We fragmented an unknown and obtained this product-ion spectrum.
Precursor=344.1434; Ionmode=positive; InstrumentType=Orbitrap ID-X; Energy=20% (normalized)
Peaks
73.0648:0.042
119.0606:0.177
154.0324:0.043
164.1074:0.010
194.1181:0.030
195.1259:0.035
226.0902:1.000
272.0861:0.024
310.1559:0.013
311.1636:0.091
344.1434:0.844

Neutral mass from [M+H]+: 344.1434 - 1.0073 = 343.1361 Da.
Even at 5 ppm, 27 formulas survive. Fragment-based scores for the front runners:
C15H22FN3O3S -1.4 ppm, 91%
C9H23FN7O2PS +1.6 ppm, 88%
C18H21N3O2S +2.0 ppm, 100%
C13H16F3N7O -2.1 ppm, 84%
C10H17N9O5 +2.5 ppm, 86%
Assigned: C18H21N3O2S; ppm error +2.0; rings + double bonds 10.
So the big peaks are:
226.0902 C11H16NO2S+, loss of C7H6N2
195.1259 C11H17NO2+, loss of C7H5N2S
154.0324 C7H8NOS+, loss of C11H14N2O
119.0606 C7H7N2+, loss of C11H15NO2S
73.0648 C4H9O+, loss of C14H13N3OS
The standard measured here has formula C18H21N3O2S and structure n1c(SCc2nccc(OCCCOC)c2C)[nH]c2ccccc12.
